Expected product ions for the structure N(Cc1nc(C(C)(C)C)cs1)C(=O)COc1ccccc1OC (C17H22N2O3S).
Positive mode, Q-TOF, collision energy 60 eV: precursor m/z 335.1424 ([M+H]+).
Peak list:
77.0385:364[C6H5+] 99.0266:999 113.0423:714 121.0289:390[C7H5O2+] 122.0365:684[C7H6O2+] 154.0658:370 166.0326:273[C8H8NOS+] 169.0799:280[C8H13N2S+]
CCS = 180.3
